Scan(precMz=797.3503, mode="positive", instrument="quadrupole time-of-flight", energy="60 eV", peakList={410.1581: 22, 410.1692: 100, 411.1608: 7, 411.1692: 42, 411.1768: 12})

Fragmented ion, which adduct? [2M+Na]+. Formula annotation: C20H25N3O5. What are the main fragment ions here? 410.1692 C20H25N3NaO5+.
